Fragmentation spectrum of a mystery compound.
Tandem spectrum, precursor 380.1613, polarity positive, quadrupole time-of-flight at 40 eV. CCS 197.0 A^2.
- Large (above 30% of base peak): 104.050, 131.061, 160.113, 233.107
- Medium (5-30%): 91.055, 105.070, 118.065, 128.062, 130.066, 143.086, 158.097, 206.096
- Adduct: [M+H]+
- Empirical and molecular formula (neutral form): C21H21N3O4
- Annotated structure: CC1CN(C(=O)Cn2nc(-c3ccccc3)oc2=O)CC(c2ccccc2)O1
